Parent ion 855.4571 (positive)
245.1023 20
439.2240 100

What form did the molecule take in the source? [2M+Na]+
Determine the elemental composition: C21H29FN6O2
MS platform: Bruker timsTOF Pro 2
CE: 60 eV
Collision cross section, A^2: 286.5
